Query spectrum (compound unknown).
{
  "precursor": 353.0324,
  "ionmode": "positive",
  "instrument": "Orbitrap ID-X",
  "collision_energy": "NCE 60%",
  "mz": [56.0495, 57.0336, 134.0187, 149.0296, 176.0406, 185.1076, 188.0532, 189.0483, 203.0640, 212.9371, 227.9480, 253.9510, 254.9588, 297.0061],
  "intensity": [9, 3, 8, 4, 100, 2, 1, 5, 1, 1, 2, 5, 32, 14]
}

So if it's [M+H]+, the molecule itself is 353.0324 - 1.0073 = 352.0251 Da.
Allowing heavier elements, C15H17BrN2OS fits at +1.8 ppm (RDBE 8).
Peak-by-peak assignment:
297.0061 C12H14BrN2S+, loss of C3H4O
254.9588 C9H8BrN2S+, loss of C6H10O
253.9510 C9H7BrN2S+, loss of C6H11O
56.0495 C3H6N+, loss of C12H12BrNOS
Substructures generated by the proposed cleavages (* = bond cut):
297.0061 *N(CCC)c1nc(-c2cccc(Br)c2)cs1
254.9588 *N(*)c1nc(-c2cccc(Br)c2)cs1
253.9510 *N(*)c1nc(-c2cccc(Br)c2)cs1
56.0495 *N(*)CCC
We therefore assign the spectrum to Brc1cccc(-c2csc(N(CCC)C(=O)CC)n2)c1, a compound of formula C15H17BrN2OS.
